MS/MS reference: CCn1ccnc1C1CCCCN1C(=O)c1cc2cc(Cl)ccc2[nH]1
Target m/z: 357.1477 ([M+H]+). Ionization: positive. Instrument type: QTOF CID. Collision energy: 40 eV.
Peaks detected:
mz,intensity
69.0454,23
84.0817,326
97.0769,999
109.0765,30
111.0926,212
121.0763,39
123.0011,22
135.0922,166
150.0115,49
151.1227,27
163.1238,979
178.0060,707
180.1504,654
206.1299,433
243.0695,25
357.1482,85
Ion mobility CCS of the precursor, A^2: 189.3
